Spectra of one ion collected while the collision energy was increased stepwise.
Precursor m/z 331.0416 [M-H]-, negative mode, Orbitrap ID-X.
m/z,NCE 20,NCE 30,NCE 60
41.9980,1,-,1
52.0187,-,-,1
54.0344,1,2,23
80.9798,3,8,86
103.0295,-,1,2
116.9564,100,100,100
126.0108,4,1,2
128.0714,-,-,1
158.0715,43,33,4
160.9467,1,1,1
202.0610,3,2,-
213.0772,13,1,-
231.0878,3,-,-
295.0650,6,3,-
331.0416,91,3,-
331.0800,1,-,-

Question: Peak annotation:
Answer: 213.0772 C11H9N4O-; 158.0715 C9H8N3-; 116.9564 C4H2ClS-; 80.9798 C4HS-
Question: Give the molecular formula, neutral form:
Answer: C15H13ClN4OS
Question: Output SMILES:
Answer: Cn1nc(-c2ccncc2)cc1CNC(=O)c1ccc(Cl)s1
